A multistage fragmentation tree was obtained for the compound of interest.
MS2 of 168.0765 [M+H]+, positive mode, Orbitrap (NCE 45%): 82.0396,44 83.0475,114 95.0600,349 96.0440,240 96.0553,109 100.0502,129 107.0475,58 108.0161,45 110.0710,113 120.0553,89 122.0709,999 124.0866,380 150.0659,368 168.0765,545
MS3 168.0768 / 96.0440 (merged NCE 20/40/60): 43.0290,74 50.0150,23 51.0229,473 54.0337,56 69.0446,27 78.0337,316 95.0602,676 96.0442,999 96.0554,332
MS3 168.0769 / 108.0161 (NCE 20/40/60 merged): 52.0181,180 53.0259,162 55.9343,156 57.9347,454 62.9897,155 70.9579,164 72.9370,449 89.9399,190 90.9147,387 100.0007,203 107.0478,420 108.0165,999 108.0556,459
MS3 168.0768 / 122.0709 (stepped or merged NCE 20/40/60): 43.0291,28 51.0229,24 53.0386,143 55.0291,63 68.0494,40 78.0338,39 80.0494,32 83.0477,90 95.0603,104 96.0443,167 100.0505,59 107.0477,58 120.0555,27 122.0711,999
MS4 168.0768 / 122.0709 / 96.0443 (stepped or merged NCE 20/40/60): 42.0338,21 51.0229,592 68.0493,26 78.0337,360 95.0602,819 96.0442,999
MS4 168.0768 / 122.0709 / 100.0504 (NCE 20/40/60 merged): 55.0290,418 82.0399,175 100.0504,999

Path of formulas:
C7H10N3O2+, minus CH2O2 gives C6H8N3+
Top-ranked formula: C7H9N3O2. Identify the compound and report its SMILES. O=C(O)C1CCc2nncn2C1.
